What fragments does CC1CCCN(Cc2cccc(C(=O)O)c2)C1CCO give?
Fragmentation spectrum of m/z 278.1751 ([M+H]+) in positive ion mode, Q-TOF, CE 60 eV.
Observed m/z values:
[77.0385,80]; [79.0543,31]; [89.0385,25]; [91.0545,19]; [98.0967,8]; [107.0495,31]; [135.0444,100]
Ion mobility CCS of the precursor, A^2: 164.6
